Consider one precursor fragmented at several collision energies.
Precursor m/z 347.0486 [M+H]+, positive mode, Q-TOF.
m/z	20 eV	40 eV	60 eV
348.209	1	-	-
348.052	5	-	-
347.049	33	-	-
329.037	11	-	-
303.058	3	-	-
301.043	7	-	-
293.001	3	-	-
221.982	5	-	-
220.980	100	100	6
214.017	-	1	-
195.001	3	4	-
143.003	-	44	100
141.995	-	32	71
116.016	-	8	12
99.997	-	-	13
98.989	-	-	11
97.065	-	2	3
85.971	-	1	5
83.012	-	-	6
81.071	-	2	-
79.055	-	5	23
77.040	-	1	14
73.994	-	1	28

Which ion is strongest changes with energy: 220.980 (C4H5N4O3S2+) at the low end, 143.003 (C3H3N4OS+) at the high end.
Formula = C11H14N4O5S2
Smiles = CS(=O)(=O)Nc1nnc(NC(=O)C2(C(=O)O)CC=CCC2)s1
Name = 1-[(5-methanesulfonamido-1,3,4-thiadiazol-2-yl)carbamoyl]cyclohex-3-ene-1-carboxylic acid
